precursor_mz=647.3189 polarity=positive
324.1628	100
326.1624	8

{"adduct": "[2M+H]+", "formula": "C17H25NO3S", "instrument": "Bruker timsTOF Pro 2", "collision_energy": "20 eV", "ccs": "261.1"}
